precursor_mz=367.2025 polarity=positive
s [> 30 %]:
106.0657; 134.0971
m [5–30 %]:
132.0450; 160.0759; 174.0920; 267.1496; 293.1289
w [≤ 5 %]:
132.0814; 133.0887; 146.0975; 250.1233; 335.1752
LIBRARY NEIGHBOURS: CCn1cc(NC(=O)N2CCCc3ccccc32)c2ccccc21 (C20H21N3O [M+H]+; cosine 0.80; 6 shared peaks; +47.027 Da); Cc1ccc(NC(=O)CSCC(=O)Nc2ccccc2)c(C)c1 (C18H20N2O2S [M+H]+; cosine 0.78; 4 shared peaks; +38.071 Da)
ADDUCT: [M+H]+
NEUTRAL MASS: 366.1943
CANDIDATE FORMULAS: C22H26N2O3 (+2.4 ppm), C12H24F2N8O3 (+3.5 ppm), C12H27ClF4N6 (+8.3 ppm), C16H31ClN2O5 (+8.4 ppm); 50 CHNOPSFCl formulas within 10 ppm
FORMULA: C22H26N2O3
FRAGMENTS: 267.1496 C17H19N2O+, 134.0971 C9H12N+, 106.0657 C7H8N+
SMILES: COC(C)CC(=O)Nc1ccc(CC(=O)N2CCCc3ccccc32)cc1
INSTRUMENT: Bruker timsTOF Pro 2
COLLISION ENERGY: 40 eV
CCS: 199.7
